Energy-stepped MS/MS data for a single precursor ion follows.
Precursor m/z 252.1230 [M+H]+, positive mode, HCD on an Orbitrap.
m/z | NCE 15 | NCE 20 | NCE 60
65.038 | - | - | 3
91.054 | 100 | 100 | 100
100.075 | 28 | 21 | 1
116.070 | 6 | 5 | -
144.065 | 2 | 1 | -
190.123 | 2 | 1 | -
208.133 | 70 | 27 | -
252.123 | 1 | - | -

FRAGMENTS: 208.133 C12H18NO2+, 100.075 C5H10NO+, 91.054 C7H7+
FORMULA: C13H17NO4
SMILES: O=C(OCc1ccccc1)N1CC(O)CC1CO
